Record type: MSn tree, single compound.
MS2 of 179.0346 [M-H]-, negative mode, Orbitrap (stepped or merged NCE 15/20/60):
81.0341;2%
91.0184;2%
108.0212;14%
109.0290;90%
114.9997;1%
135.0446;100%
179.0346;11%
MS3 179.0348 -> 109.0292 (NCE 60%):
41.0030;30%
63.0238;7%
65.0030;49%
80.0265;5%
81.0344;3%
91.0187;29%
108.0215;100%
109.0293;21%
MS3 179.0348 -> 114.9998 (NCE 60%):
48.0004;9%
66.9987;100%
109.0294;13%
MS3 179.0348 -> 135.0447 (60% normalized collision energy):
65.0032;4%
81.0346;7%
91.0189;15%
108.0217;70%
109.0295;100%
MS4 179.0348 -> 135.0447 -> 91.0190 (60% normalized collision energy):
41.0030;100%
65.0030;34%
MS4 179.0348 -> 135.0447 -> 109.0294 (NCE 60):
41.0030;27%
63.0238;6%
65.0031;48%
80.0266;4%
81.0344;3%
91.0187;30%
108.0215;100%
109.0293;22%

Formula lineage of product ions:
C9H7O4- -(C3H2O2)-> C6H5O2-
C9H7O4- -(CO2)-> C8H7O2- -(C2H4O)-> C6H3O-
C9H7O4- -(CO2)-> C8H7O2- -(C2H2)-> C6H5O2-
1. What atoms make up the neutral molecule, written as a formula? C9H8O4
2. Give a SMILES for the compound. C1(C(=O)O)COc2ccccc2O1
